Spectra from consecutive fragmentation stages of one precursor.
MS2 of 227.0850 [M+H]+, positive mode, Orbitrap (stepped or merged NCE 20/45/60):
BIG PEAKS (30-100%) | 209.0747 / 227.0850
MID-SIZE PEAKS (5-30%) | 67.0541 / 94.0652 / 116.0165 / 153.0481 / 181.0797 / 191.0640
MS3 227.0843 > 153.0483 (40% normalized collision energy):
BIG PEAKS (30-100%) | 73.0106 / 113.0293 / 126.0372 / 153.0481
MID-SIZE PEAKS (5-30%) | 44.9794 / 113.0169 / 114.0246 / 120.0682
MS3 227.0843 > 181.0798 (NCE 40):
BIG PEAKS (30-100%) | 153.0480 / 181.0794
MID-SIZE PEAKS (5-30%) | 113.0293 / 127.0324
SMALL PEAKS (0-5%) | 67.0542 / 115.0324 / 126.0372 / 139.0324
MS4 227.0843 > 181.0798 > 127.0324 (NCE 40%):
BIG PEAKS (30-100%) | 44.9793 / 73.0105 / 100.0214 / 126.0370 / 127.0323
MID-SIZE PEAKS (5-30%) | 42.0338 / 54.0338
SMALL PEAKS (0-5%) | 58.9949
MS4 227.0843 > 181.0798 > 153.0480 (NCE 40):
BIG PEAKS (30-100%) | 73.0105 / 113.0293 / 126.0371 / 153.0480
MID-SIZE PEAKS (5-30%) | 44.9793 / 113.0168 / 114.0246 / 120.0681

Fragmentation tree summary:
C10H15N2O2S+ -(C3H6O2)-> C7H9N2S+
C10H15N2O2S+ -(CH2O2)-> C9H13N2S+ -(C4H6)-> C5H7N2S+
C10H15N2O2S+ -(CH2O2)-> C9H13N2S+ -(C2H4)-> C7H9N2S+
Q: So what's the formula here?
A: C10H14N2O2S
Q: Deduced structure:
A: Cc1csc(N2CCCC(C(=O)O)C2)n1
